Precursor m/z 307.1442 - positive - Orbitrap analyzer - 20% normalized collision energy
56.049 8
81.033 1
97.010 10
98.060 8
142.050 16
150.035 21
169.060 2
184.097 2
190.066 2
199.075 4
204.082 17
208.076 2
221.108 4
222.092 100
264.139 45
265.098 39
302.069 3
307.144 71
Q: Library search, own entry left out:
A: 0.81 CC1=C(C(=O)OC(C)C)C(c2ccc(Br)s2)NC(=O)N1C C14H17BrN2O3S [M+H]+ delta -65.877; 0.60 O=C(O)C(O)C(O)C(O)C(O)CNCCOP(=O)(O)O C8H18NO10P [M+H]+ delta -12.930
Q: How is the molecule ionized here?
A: [M+H]+
Q: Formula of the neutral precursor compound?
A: C16H19FN2O3
Q: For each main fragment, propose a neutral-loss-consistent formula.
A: 265.098 C13H14FN2O3+, 264.139 C15H19FNO2+, 222.092 C12H13FNO2+, 204.082 C12H11FNO+, 150.035 C8H5FNO+
Q: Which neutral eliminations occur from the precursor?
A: C3H6 (propene) to 265.098; CHNO (isocyanic acid) to 264.139
Q: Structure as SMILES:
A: CC1=C(C(=O)OC(C)C)C(c2ccccc2F)NC(=O)N1C
